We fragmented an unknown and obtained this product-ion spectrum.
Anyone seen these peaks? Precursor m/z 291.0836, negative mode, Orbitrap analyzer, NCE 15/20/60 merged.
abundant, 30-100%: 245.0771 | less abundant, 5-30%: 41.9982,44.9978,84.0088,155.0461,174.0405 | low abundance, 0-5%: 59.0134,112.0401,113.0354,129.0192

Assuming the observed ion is [M+HCOO]-, M is 291.0836 - 44.9982 = 246.0854 Da.
Got 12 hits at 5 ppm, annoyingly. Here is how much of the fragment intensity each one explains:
C5H10F4N6O +0.7 ppm, 92%
C9H14N2O6 +0.9 ppm, 100%
C7H16F2N2O3S +1.7 ppm, 76%
C11H19O2PS +4.3 ppm, 64%
The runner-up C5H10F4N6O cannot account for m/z 129.0192, which C9H14N2O6 explains as C5H5O4-.
The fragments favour C9H14N2O6 (+0.9 ppm; RDBE 4).
Product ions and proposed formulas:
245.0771 C9H13N2O6-, loss of formic acid from the adduct (CH2O2)
174.0405 C6H8NO5-, loss of C4H7NO3
155.0461 C6H7N2O3-, loss of C4H8O5
113.0354 C4H5N2O2-, loss of C6H10O6
84.0088 C3H2NO2-, loss of C7H13NO6
41.9982 CNO-, loss of C9H15NO7; cyanate
Suggested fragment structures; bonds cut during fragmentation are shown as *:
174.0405 *C(=O)N(*)C1OC(CO)C(O)C1O
155.0461 *C(O)C(*)N1CCC(=O)NC1=O
113.0354 *N1CCC(=O)NC1=O
84.0088 *CC(=O)NC(*)=O
Output: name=5,6-Dihydrouridine; formula=C9H14N2O6; smiles=O=C1CCN(C2OC(CO)C(O)C2O)C(=O)N1
Stereochemistry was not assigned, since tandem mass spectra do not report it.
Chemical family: Organooxygen compounds / Carbohydrates and carbohydrate conjugates
